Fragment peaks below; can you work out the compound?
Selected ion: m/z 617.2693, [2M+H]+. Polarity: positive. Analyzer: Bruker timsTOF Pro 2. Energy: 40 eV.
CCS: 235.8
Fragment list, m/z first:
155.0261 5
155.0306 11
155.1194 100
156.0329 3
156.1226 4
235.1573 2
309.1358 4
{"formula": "C14H20N4O2S", "smiles": "Cc1nc(NC(=O)NCC2CC(=O)N(C3CC3)C2)sc1C"}
